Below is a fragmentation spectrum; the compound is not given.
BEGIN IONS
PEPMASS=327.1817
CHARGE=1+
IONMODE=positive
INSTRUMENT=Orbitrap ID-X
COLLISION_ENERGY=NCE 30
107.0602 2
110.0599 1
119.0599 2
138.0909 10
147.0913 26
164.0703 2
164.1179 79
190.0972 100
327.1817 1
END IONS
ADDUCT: [M+H]+
NEUTRAL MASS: 326.1743
PRECURSOR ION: C18H23N4O2+
FRAGMENTS: 190.0972 C10H12N3O+, 164.1179 C9H14N3+, 147.0913 C9H11N2+, 138.0909 C8H12NO+
FORMULA: C18H22N4O2
RDBE: 10
GROUPS: urea; benzene ring; pyridine; pyrrolidine
SMILES: CCOc1cccc(NC(=O)NC2CCN(c3ccccn3)C2)c1
